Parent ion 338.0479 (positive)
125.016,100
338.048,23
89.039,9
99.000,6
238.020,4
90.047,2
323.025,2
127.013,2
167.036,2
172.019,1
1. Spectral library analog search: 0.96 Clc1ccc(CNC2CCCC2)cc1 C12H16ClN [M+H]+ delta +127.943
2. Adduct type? [M+H]+
3. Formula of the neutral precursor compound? C13H12ClN5O2S
4. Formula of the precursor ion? C13H13ClN5O2S+
5. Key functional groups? benzene ring, aryl chloride
6. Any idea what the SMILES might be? CS(=O)c1nncn1Cc1nc(Cc2cccc(Cl)c2)no1
7. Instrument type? Bruker timsTOF Pro 2
8. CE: stepped 20/40/60 eV
9. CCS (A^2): 169.1
